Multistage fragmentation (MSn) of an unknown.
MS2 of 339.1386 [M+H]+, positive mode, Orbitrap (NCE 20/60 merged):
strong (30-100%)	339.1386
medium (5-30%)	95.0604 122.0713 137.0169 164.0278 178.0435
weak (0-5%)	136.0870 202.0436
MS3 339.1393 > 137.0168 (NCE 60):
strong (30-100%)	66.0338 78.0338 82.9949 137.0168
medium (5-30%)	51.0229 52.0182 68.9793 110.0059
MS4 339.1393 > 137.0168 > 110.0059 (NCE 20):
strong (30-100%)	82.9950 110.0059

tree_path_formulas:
C17H19N6S+ -(C11H14N4)-> C6H5N2S+ -(CHN)-> C5H4NS+
FORMULA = C17H18N6S
SMILES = Cc1cncnc1N1CC2CN(c3nc4cnccc4s3)CC2C1
